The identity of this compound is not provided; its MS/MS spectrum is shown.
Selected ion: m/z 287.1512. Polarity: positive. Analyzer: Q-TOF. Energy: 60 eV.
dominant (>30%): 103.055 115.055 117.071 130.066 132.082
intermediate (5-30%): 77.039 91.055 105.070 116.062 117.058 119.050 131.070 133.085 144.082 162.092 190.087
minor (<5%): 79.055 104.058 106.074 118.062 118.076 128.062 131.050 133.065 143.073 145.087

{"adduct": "[M+H]+", "formula": "C15H18N4O2", "smiles": "CCn1ncnc1CN1Cc2ccccc2C(C(=O)O)C1", "name": "2-[(1-ethyl-1H-1,2,4-triazol-5-yl)methyl]-1,2,3,4-tetrahydroisoquinoline-4-carboxylic acid"}
